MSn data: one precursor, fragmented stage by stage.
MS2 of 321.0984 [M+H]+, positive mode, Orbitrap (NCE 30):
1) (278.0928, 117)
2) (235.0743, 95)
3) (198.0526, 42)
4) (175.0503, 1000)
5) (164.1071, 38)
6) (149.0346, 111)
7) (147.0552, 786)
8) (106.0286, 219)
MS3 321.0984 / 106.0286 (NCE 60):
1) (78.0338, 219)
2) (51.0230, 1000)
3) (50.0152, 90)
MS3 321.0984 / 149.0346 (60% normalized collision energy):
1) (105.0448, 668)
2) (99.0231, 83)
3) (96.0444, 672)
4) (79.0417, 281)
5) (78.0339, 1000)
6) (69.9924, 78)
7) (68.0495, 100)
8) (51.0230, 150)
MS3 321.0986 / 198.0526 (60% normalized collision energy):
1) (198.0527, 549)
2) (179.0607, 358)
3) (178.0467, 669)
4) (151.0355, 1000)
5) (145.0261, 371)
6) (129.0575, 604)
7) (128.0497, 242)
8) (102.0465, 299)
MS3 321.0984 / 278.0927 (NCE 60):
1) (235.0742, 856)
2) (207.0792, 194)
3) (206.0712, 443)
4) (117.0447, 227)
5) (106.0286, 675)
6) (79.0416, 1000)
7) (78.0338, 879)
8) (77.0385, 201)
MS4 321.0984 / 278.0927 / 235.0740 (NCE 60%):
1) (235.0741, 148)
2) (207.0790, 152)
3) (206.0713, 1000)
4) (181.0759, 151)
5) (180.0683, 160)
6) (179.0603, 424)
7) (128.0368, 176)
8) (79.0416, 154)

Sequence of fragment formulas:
C17H13N4O3+, minus CHNO gives C16H12N3O2+
Elemental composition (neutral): C17H12N4O3. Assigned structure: COc1ccc(-c2noc(-c3cc(-c4cccnc4)on3)n2)cc1. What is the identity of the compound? 3-{3-[3-(4-methoxyphenyl)-1,2,4-oxadiazol-5-yl]-1,2-oxazol-5-yl}pyridine.
